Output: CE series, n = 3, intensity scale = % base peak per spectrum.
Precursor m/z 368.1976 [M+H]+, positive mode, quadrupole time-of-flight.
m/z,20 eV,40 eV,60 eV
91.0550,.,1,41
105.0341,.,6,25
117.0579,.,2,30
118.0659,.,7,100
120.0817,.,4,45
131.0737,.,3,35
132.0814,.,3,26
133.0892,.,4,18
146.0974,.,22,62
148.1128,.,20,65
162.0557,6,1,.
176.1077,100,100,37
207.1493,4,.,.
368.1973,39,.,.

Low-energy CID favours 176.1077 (C11H14NO+), whereas high-energy CID favours 118.0659 (C8H8N+).
Fragment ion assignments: 176.1077 C11H14NO+, 148.1128 C10H14N+, 146.0974 C10H12N+, 133.0892 C9H11N+, 132.0814 C9H10N+, 131.0737 C9H9N+, 120.0817 C8H10N+, 118.0659 C8H8N+
Molecular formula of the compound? C21H25N3O3
Candidate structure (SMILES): CN(Cc1ccccc1N1CCOCC1)C(=O)CNC(=O)c1ccccc1
